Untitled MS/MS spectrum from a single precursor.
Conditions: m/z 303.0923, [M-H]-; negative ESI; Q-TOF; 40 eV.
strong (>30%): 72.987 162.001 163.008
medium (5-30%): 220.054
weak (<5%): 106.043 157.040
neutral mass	304.0994
precursor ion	C14H15N4O2S-
fragments	220.054 C10H10N3OS-, 163.008 C6H3N4S-
formula	C14H16N4O2S
rdbe	9
groups	methoxy, urea, benzene ring
smiles	C1CC1NC(=O)Nc1nnc(Cc2cccc(OC)c2)s1
